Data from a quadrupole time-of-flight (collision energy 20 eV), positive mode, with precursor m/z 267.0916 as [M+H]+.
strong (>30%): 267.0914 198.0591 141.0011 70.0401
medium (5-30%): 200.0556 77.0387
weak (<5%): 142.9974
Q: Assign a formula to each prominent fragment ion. 198.0591 C9H12NO2S+, 141.0011 C6H5O2S+, 77.0387 C6H5+, 70.0401 C2H4N3+
Annotation, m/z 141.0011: C6H5O2S+
Are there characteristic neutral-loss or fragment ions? 77.0387 = phenyl
Write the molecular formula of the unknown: C11H14N4O2S
What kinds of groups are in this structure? sulfonamide; benzene ring
Molecular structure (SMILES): CC(Cn1cncn1)NS(=O)(=O)c1ccccc1
Known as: N-[1-(1H-1,2,4-triazol-1-yl)propan-2-yl]benzenesulfonamide
